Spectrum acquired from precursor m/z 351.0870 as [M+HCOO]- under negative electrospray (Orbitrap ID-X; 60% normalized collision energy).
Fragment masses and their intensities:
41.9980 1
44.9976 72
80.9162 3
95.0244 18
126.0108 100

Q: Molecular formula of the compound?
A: C14H15ClN4O2
Q: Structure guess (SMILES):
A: O=C(NCCCn1ncccc1=O)Nc1ccc(Cl)cc1
